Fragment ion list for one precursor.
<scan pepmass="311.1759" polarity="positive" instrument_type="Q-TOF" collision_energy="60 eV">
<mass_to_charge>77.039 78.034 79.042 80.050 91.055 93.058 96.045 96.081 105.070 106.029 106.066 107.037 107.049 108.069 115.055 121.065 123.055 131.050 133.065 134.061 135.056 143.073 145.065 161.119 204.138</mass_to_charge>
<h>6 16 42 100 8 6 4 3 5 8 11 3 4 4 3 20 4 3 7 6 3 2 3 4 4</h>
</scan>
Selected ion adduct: [M+H]+
Identify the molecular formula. C19H22N2O2
Write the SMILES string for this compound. COc1ccc(C2CCCCCN2C(=O)c2ccncc2)cc1
